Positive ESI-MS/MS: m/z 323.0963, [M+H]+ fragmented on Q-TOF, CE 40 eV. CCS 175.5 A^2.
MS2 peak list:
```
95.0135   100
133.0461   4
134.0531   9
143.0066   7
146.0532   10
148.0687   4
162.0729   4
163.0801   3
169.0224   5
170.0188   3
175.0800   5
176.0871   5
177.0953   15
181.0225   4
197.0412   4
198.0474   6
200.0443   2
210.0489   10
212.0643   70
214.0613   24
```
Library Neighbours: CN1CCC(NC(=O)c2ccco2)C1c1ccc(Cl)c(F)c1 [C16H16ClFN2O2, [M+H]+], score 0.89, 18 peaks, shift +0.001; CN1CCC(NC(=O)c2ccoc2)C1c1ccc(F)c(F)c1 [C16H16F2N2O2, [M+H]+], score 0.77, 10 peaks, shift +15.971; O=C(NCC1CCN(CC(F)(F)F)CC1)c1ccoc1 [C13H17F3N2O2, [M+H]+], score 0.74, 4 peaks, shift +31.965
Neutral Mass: 322.0884
Formula: C16H16ClFN2O2
Precursor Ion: C16H17ClFN2O2+
Fragments: 212.0643 C11H12ClFN+; 210.0489 C11H10ClFN+; 177.0953 C11H12FN+; 146.0532 C10H7F+; 95.0135 C5H3O2+
Smiles: CN1CCC(NC(=O)c2ccoc2)C1c1ccc(Cl)c(F)c1
